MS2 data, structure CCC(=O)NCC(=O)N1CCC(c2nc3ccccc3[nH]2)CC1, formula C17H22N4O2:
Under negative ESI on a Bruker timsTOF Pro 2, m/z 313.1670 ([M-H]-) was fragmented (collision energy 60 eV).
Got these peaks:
200.1198;100 [C12H14N3-] 130.0552;18 [C8H6N2-] 198.1036;17 [C12H12N3-] 143.0616;16 [C9H7N2-] 156.0684;14 [C10H8N2-] 171.0923;10 [C11H11N2-] 119.0507;8 117.0456;6 [C7H5N2-] 169.0710;5 130.0510;4 183.0930;3 [C12H11N2-] 169.0792;3 [C11H9N2-]
CCS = 195.1
